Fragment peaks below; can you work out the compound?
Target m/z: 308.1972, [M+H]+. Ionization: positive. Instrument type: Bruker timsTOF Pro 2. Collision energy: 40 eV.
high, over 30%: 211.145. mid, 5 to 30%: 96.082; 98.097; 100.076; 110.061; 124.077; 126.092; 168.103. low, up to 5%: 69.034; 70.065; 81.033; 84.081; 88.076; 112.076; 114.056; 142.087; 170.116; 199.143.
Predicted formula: C16H25N3O3
Molecular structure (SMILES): Cc1nc(CN2CCCC(C(=O)N3CCOCC3)C2)oc1C
